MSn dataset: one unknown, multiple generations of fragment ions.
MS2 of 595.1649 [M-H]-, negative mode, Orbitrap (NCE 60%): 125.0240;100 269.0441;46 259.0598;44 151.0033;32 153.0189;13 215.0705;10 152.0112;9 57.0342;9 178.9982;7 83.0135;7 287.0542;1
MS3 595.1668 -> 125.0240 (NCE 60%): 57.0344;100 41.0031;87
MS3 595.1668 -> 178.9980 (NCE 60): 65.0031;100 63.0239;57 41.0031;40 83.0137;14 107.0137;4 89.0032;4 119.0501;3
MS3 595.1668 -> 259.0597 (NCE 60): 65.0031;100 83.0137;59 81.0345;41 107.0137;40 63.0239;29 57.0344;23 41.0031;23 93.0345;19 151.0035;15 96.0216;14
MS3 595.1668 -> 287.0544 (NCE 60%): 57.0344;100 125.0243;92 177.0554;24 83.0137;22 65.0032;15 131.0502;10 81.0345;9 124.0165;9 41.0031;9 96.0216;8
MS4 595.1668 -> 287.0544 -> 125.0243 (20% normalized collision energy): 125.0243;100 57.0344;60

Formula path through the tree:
C27H31O15- -(C21H26O12)-> C6H5O3-
C27H31O15- -(C19H28O10)-> C8H3O5-
C27H31O15- -(C13H20O10)-> C14H11O5-
C27H31O15- -(C12H20O9)-> C15H11O6- -(C9H6O3)-> C6H5O3-
formula	C27H32O15
smiles	CC1OC(OCC2OC(Oc3cc(O)cc4c3C(=O)C(O)(Cc3ccc(O)cc3)O4)C(O)C(O)C2O)C(O)C(O)C1O
